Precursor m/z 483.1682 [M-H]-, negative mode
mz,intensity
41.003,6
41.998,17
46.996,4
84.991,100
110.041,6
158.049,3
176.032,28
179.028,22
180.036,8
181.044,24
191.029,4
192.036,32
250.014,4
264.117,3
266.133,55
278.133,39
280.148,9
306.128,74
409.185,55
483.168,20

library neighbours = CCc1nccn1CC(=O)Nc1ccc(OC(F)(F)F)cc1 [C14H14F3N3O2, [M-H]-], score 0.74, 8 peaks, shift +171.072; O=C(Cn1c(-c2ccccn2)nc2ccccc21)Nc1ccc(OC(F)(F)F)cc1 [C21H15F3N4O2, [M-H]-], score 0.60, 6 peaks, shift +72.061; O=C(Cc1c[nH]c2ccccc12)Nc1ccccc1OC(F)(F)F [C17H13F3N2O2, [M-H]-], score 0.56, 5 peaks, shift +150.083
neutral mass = 484.1756
formula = C22H27F3N4O3S
precursor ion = C22H26F3N4O3S-
fragments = 306.128 C15H20N3O2S-; 278.133 C14H20N3OS-; 266.133 C13H20N3OS-; 192.036 C9H8N2OS-; 181.044 C8H9N2OS-; 179.028 C8H7N2OS-; 176.032 C7H5F3NO-; 84.991 CF3O-
smiles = CN(C)CCCn1c2c(c(SCC(=O)Nc3ccc(OC(F)(F)F)cc3)nc1=O)CCCC2
instrument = Orbitrap ID-X, MSn scans merged into one pseudo-MS2
collision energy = NCE 20/30/40/60 merged
